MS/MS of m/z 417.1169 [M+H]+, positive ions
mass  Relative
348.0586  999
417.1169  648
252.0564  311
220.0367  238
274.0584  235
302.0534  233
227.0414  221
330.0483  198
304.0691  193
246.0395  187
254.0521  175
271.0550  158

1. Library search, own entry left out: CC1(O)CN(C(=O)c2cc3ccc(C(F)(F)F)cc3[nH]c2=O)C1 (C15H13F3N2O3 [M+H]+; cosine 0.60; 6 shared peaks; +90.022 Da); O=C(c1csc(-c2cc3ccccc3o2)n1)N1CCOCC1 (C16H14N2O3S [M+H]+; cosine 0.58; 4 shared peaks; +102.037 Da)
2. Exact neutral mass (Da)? 416.1096
3. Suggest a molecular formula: C20H15F3N4O3
4. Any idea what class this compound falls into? Organoheterocyclic compounds > Diazanaphthalenes > Naphthyridines
5. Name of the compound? Trovafloxacin
6. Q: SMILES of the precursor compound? NC1C2CN(c3nc4c(cc3F)c(=O)c(C(=O)O)cn4-c3ccc(F)cc3F)CC12
7. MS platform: Orbitrap ID-X, MSn scans merged into one pseudo-MS2
8. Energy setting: NCE 20/40/45/60 merged
